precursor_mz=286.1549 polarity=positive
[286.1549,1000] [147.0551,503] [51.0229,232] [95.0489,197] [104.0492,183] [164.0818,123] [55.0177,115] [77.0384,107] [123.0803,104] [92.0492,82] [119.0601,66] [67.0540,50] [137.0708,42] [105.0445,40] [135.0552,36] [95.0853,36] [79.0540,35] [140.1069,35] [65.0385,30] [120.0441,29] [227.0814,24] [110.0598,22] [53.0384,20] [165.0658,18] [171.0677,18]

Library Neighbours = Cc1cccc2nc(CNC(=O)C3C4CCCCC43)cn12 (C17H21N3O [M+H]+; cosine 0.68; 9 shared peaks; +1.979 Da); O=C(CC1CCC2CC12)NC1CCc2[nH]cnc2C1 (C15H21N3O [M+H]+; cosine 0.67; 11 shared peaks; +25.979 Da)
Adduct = [M+H]+
Formula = C16H19N3O2
Smiles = Nc1noc2cc(CNC(=O)C3CC34CCCC4)ccc12
Instrument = Orbitrap ID-X, MSn scans merged into one pseudo-MS2
Collision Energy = NCE 15/20/30/40/60 merged
